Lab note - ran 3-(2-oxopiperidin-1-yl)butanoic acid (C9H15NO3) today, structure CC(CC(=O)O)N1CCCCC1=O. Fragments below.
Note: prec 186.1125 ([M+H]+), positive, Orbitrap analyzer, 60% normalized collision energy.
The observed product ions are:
low abundance (below 5%)	45.0336, 69.0700
less abundant (5-30%)	41.0387, 43.0180, 44.0132, 44.0496, 55.0544, 58.0652, 70.0653, 82.0653, 87.0443, 126.0918
abundant (above 30% of base peak)	56.0496, 69.0336, 98.0967, 100.0760
